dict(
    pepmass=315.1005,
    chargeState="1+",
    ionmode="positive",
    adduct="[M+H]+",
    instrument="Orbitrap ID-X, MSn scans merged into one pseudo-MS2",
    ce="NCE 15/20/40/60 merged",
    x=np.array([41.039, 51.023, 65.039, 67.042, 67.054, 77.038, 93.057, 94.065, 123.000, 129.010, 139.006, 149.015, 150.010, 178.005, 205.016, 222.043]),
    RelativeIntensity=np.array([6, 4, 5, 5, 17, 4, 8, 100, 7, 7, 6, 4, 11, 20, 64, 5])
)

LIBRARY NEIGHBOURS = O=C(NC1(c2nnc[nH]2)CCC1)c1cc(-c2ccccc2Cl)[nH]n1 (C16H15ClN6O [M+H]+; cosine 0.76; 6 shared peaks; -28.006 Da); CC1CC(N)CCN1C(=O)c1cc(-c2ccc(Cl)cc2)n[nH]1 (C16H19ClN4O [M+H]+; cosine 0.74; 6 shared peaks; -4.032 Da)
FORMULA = C16H15ClN4O
FRAGMENTS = 205.016 C10H6ClN2O+; 94.065 C6H8N+; 93.057 C6H7N+
DIAGNOSTIC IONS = 77.038 = phenyl
SMILES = CC(NC(=O)c1cn[nH]c1-c1cccc(Cl)c1)c1ccc[nH]1
